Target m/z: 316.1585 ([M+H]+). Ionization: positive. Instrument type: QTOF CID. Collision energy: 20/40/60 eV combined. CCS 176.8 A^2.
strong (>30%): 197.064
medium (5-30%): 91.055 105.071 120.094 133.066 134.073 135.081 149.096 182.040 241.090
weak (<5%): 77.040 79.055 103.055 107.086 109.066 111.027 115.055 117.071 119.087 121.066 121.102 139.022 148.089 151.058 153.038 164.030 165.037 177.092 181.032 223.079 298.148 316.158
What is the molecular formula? C15H25NO4S. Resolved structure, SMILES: CCOc1cc(C)c(C(C)C)cc1S(=O)(=O)NCC(C)O.
